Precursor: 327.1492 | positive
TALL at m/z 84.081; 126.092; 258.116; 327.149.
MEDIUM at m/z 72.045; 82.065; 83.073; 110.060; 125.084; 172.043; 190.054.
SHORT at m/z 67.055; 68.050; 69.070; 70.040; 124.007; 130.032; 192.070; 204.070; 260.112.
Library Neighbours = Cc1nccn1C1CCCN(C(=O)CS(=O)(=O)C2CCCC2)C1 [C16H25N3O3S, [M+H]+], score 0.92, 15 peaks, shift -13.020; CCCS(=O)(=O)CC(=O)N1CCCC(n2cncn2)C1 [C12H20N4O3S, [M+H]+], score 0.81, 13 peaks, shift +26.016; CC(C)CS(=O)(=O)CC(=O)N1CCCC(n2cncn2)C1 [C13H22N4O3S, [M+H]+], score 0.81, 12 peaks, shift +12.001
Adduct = [M+H]+
Formula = C14H22N4O3S
Smiles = O=C(CS(=O)(=O)C1CCCC1)N1CCCC(n2cncn2)C1
Instrument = Bruker timsTOF Pro 2
Collision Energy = stepped 20/40/60 eV
Ccs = 170.7
